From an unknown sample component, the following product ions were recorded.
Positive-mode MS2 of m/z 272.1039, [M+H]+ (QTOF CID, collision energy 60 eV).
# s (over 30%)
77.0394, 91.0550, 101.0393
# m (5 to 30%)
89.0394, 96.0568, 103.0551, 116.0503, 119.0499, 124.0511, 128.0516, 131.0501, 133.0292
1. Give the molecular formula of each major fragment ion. 128.0516 C9H6N+; 124.0511 C5H6N3O+; 116.0503 C8H6N+; 103.0551 C8H7+; 101.0393 C8H5+; 91.0550 C7H7+; 89.0394 C7H5+; 77.0394 C6H5+
2. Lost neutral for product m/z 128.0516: C5H8N2O3
3. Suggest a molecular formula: C14H13N3O3
4. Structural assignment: Cc1cc(NC(=O)C2Cc3ccccc3C(=O)O2)[nH]n1
